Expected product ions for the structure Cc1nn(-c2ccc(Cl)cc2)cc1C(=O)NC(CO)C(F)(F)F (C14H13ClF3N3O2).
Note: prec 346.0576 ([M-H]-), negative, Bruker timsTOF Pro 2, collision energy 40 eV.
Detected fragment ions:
major, > 30 %: 235.008, 215.002, 187.007, 124.008 | moderate, 5–30 %: 256.029, 276.035, 228.003, 202.017
Ion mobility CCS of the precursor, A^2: 177.0
